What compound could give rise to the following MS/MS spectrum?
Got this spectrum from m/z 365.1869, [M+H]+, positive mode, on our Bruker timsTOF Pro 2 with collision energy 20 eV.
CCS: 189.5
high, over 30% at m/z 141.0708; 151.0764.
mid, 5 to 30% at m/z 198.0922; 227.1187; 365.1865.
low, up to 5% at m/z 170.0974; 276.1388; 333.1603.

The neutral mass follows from [M+H]+ as 365.1869 - 1.0073 = 364.1796 Da.
Note: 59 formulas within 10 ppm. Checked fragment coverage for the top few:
C19H25FN2O4 -0.6 ppm, 100%
C15H24N8OS +0.7 ppm, 100%
C22H24N2O3 +2.6 ppm, 100%
C17H25ClN6O +4.9 ppm, 100%
Equal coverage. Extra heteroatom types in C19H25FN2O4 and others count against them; C22H24N2O3 stands (+2.6 ppm, RDBE 12).
Explaining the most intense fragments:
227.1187 C14H15N2O+, loss of C8H10O2
198.0922 C13H12NO+, loss of C9H13NO2
151.0764 C9H11O2+, loss of C13H14N2O
141.0708 C11H9+, loss of C11H16N2O3
Bond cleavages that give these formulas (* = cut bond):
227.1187 *CNC(=O)N(C)Cc1ccc2ccccc2c1
198.0922 *C(=O)N(C)Cc1ccc2ccccc2c1
151.0764 *Cc1ccc(OC)c(OC)c1
141.0708 *Cc1ccc2ccccc2c1
The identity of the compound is COc1ccc(CNC(=O)N(C)Cc2ccc3ccccc3c2)cc1OC, formula C22H24N2O3.
